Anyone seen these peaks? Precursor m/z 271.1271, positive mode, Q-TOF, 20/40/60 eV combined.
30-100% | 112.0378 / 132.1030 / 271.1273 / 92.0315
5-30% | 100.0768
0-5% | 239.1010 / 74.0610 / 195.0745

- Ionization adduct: [M+H]+
- Give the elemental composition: C10H17F3N2O3
- Tentative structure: COCC1CN(C(=O)CNCC(F)(F)F)CCO1
